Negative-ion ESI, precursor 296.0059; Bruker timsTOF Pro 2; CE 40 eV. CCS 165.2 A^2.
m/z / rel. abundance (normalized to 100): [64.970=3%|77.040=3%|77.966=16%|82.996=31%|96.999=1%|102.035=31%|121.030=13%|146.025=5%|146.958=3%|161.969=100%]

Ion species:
[M-H]-
Molecular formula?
C12H11NO4S2
Proposed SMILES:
O=C(O)c1ccc(CNS(=O)(=O)c2cccs2)cc1
